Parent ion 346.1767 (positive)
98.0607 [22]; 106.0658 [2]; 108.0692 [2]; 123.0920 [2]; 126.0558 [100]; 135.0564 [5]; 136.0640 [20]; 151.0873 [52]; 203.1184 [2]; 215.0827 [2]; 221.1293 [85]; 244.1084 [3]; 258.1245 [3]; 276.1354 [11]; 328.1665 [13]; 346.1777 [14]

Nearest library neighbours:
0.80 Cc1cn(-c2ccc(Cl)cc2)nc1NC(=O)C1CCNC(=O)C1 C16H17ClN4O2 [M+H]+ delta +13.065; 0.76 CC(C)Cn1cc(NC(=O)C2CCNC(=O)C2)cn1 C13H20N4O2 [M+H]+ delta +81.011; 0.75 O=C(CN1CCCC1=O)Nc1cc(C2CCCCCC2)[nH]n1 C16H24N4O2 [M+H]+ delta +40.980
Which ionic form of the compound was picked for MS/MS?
[M+H]+
Monoisotopic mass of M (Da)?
345.1689
Possible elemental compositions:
C18H23N3O4 (+1.6 ppm), C13H29F2N3OS2 (-7.5 ppm), C15H27N3O4S (-8.1 ppm), C14H19N9O2 (+9.4 ppm); 47 CHNOPSFCl formulas within 10 ppm
Which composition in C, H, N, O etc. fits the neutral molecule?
C18H23N3O4
What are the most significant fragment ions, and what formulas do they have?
328.1665 C18H22N3O3+, 276.1354 C14H18N3O3+, 221.1293 C12H17N2O2+, 151.0873 C8H11N2O+, 136.0640 C7H8N2O+, 135.0564 C7H7N2O+, 126.0558 C6H8NO2+, 98.0607 C5H8NO+
Compound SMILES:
CN1C(=O)C(C)(C)COc2ccc(NC(=O)CC3CCNC3=O)cc21
Instrument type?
Bruker timsTOF Pro 2
Energy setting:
stepped 20/40/60 eV
Collision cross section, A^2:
184.6
